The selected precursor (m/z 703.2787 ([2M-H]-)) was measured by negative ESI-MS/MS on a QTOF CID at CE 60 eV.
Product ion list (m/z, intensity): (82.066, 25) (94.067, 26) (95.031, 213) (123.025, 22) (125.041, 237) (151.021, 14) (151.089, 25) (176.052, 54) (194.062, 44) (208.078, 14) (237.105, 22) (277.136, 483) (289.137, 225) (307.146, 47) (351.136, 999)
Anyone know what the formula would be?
C17H21FN2O5
Annotation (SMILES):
COc1ccc(F)cc1C(=O)N1CCN(C2(C(=O)O)CCOC2)CC1
